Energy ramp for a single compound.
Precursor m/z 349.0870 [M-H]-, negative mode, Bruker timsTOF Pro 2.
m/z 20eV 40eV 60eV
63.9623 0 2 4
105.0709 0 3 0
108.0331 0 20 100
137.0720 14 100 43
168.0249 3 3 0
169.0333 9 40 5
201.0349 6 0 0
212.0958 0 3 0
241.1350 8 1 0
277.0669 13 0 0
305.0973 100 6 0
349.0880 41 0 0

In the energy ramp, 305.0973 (C15H17N2O3S-) starts as the base peak and 108.0331 (C5H4N2O-) ends as it.
Q: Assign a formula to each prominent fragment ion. 305.0973 C15H17N2O3S-; 277.0669 C13H13N2O3S-; 169.0333 C8H9O2S-; 137.0720 C7H9N2O-; 108.0331 C5H4N2O-. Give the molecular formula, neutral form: C16H18N2O5S. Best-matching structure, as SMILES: CCn1cccc(NS(=O)(=O)c2cc(C)c(C)c(C(=O)O)c2)c1=O. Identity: 5-[(1-ethyl-2-oxo-1,2-dihydropyridin-3-yl)sulfamoyl]-2,3-dimethylbenzoic acid.
